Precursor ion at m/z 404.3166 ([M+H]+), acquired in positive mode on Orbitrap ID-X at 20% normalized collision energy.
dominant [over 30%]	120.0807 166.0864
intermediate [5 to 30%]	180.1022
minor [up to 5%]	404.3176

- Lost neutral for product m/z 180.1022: C15H28O
- From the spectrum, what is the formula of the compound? C25H41NO3
- Hydrogen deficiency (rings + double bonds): 6
- What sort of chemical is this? Carboxylic acids and derivatives / Amino acids, peptides, and analogues
- List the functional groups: carboxylic acid, amide, benzene ring, long alkyl chain
- Suggested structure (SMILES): CC(C)CCCCCCCCCCCCC(=O)NC(Cc1ccccc1)C(=O)O
